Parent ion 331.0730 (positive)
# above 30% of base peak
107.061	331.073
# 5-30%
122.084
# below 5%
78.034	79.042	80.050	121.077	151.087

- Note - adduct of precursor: [M+H]+
- Formula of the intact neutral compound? C14H13F3N2O2S
- 2D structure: CCN(c1cccnc1)S(=O)(=O)c1cccc(C(F)(F)F)c1
- Which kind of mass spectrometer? Bruker timsTOF Pro 2
- Energy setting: stepped 20/40/60 eV
- Collision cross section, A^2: 169.4
